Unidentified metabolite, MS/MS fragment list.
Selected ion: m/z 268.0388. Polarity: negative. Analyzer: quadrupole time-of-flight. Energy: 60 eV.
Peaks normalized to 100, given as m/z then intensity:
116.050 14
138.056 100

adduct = [M-H]-
formula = C12H12ClNO4
name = 2-chloro-5-(oxolane-3-amido)benzoic acid
smiles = O=C(O)c1cc(NC(=O)C2CCOC2)ccc1Cl
